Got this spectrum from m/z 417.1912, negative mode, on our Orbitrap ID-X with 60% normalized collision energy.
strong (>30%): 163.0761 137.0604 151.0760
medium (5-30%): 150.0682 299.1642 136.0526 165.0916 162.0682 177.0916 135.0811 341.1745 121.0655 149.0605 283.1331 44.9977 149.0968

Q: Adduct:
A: [M+HCOO]-
Q: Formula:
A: C22H28O5
Q: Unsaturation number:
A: 9
Q: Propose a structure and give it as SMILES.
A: CC1CC2C3CCC4=CC(=O)C=CC4(C)C3C(=O)CC2(C)C1(O)C(=O)CO
Q: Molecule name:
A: meprednisone
